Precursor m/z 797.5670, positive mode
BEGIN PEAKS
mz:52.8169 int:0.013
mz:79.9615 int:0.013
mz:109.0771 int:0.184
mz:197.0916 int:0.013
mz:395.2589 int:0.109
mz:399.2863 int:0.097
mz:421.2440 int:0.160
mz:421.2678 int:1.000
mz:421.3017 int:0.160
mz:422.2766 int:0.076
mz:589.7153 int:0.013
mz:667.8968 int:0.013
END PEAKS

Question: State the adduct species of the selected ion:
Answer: [2M+H]+
Question: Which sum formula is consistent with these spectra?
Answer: C22H34N6O
Question: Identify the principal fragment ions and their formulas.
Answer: 399.2863 C22H35N6O+; 109.0771 C6H9N2+
Question: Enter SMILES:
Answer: CCn1cc(CN2CCCN(C(=O)c3cnn(CC(C)C)c3C3CC3)CC2)cn1
Question: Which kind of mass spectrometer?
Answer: Bruker timsTOF Pro 2
Question: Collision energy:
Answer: 60 eV
Question: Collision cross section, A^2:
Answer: 281.5
